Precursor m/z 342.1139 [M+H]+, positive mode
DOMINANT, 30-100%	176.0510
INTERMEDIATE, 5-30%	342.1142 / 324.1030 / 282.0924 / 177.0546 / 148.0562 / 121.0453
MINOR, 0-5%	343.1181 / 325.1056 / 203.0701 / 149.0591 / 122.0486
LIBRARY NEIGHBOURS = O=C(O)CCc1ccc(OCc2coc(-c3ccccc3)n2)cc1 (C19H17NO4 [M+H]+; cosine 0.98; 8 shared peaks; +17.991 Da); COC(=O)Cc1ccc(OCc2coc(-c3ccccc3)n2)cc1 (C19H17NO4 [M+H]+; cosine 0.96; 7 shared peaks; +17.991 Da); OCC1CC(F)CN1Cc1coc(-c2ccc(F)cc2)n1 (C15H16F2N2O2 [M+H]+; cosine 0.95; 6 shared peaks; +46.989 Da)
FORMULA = C19H16FNO4
PRECURSOR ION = C19H17FNO4+
FRAGMENTS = 324.1030 C19H15FNO3+; 282.0924 C17H13FNO2+; 176.0510 C10H7FNO+; 148.0562 C9H7FN+
NEUTRAL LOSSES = H2O (water) to 324.1030, C2H4O2 (acetic acid) to 282.0924
GROUPS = carboxylic acid, benzene ring, aryl fluoride
SMILES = O=C(O)CCc1ccc(OCc2coc(-c3cccc(F)c3)n2)cc1
INSTRUMENT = Bruker timsTOF Pro 2
COLLISION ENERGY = 20 eV
CCS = 170.5
